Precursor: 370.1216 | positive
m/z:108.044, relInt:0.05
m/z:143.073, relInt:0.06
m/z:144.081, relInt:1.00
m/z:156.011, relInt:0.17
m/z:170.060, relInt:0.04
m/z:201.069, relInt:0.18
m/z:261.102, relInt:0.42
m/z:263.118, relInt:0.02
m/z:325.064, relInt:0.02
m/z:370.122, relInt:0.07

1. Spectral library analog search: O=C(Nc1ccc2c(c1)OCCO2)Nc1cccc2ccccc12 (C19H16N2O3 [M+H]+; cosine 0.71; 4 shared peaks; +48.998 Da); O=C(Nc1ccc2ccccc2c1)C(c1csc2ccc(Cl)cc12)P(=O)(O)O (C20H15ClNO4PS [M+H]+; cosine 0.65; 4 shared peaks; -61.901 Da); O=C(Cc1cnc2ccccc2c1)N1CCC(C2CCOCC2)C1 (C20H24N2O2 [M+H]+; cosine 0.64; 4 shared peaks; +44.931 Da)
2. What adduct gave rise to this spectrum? [M+H]+
3. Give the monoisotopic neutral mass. 369.1147
4. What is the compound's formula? C19H19N3O3S
5. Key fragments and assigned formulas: 261.102 C17H13N2O+, 201.069 C8H13N2O2S+, 156.011 C6H6NO2S+, 144.081 C10H10N+, 143.073 C10H9N+
6. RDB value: 12
7. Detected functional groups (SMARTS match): sulfonamide; urea; benzene ring
8. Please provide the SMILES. CCNS(=O)(=O)c1ccc(NC(=O)Nc2cccc3ccccc23)cc1
9. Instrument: Orbitrap ID-X
10. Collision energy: NCE 30%
